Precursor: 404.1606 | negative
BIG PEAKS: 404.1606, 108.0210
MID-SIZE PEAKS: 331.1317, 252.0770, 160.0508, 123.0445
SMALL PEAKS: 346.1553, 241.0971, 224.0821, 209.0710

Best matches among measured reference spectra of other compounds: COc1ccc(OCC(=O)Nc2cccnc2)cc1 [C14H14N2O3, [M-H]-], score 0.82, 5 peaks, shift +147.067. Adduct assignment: [M-H]-. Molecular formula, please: C23H23N3O4. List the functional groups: amide; methoxy; nitrile; benzene ring. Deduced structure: COc1ccc(OCC(=O)Nc2c(C#N)c(C)c(C)n2-c2ccc(OC)cc2)cc1. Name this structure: N-[3-cyano-1-(4-methoxyphenyl)-4,5-dimethyl-1H-pyrrol-2-yl]-2-(4-methoxyphenoxy)acetamide. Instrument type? Orbitrap ID-X. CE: merged NCE 20/45/60.
